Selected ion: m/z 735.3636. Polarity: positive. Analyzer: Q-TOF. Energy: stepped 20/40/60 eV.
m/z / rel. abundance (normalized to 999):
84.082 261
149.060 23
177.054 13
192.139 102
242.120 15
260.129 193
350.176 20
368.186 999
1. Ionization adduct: [2M+H]+
2. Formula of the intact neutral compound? C22H25NO4
3. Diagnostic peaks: 84.082 = tetrahydropyridinium (piperidine type)
4. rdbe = 11
5. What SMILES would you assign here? Cc1ccc(OC2CCN(C(=O)CCc3ccc(C(=O)O)cc3)CC2)cc1
